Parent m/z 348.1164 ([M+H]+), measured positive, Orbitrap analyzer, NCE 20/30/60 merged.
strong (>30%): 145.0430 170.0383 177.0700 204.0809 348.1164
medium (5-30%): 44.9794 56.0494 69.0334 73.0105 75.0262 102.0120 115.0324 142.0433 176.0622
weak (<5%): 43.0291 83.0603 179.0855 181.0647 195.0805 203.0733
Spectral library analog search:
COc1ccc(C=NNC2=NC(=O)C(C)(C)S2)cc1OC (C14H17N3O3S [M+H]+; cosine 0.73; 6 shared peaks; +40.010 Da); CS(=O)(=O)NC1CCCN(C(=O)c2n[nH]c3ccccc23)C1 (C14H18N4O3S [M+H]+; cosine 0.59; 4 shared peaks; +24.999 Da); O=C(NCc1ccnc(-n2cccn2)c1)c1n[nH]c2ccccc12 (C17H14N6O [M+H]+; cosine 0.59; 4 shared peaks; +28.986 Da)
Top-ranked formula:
C20H17N3OS
Precursor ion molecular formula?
C20H18N3OS+
What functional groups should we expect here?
thioether; benzene ring
Structure, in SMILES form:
CCC1SC(NN=Cc2c3ccccc3cc3ccccc23)=NC1=O
